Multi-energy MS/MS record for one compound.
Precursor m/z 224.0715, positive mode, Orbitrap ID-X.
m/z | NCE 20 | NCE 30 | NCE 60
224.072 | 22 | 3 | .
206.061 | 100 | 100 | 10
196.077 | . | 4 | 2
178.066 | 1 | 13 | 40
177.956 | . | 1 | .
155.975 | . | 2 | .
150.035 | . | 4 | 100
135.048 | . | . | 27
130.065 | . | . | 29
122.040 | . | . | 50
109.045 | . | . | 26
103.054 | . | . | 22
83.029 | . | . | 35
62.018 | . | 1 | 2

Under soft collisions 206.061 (C11H9FNO2+) leads; under hard collisions 150.035 (C8H5FNO+) leads.
1. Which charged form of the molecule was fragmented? [M+H]+
2. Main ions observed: 206.061 C11H9FNO2+, 178.066 C10H9FNO+, 150.035 C8H5FNO+, 135.048 C8H6FN+, 130.065 C9H8N+, 122.040 C7H5FN+, 109.045 C7H6F+
3. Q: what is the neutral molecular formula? C11H10FNO3
4. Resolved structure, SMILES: O=C(O)c1cc(N2CCCC2=O)ccc1F
5. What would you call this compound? 2-fluoro-5-(2-oxopyrrolidin-1-yl)benzoic acid
